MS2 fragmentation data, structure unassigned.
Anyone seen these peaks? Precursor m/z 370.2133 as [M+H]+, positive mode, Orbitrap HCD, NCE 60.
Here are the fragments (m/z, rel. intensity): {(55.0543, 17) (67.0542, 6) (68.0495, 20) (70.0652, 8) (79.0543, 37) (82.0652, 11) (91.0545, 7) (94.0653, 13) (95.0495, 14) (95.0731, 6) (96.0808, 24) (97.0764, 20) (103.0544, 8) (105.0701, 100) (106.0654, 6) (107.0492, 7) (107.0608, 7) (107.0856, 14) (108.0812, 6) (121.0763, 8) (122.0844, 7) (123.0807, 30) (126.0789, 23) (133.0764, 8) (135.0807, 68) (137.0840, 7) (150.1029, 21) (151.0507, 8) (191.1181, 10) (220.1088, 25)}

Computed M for [M+H]+: 370.2133 - 1.0073 = 369.2060
The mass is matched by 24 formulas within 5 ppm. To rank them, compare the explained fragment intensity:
C14H27N9OS +0.3 ppm, 100%
C18H28FN3O4 -1.0 ppm, 100%
C21H27N3O3 +2.1 ppm, 100%
Tie-break: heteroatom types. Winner C21H27N3O3 (+2.1 ppm, RDBE 10); runner-up C14H27N9OS needs more element kinds.
How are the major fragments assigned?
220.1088 C11H14N3O2+, loss of C10H14O
135.0807 C9H11O+, loss of C12H17N3O2
126.0789 C6H10N2O+, loss of C15H18NO2
123.0807 C8H11O+, loss of C13H17N3O2
105.0701 C8H9+, loss of C13H19N3O3
96.0808 C6H10N+, loss of C15H18N2O3
79.0543 C6H7+, loss of C15H21N3O3
Which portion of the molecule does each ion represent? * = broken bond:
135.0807 *COc1cc(C)ccc1C
123.0807 *Oc1cc(C)ccc1C
105.0701 *c1cc(C)ccc1C
96.0808 *N1CCC2CCC21*
Correct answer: Cc1ccc(C)c(OCC(=O)N2CCC3CCC32c2nnc(C(C)C)o2)c1 with formula C21H27N3O3
